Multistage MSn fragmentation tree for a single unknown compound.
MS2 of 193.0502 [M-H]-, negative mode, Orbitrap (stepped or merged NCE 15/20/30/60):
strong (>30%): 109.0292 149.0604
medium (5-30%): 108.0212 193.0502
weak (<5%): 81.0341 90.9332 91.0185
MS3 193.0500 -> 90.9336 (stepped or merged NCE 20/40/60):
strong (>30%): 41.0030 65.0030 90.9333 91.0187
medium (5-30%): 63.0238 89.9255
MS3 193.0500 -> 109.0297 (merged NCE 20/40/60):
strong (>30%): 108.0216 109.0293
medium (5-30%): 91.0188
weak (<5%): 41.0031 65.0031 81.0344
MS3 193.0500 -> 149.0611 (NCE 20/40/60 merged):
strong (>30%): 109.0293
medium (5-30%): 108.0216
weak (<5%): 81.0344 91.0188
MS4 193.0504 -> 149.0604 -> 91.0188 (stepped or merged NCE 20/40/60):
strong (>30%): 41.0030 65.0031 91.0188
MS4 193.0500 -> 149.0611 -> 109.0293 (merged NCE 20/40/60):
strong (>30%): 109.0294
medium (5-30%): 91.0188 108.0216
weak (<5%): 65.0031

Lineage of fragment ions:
C10H9O4- -(C4H4O2)-> C6H5O2-
C10H9O4- -(CO2)-> C9H9O2- -(C3H6O)-> C6H3O-
C10H9O4- -(CO2)-> C9H9O2- -(C3H4)-> C6H5O2-
FORMULA: C10H10O4
SMILES: CC1(C(=O)O)COc2ccccc2O1
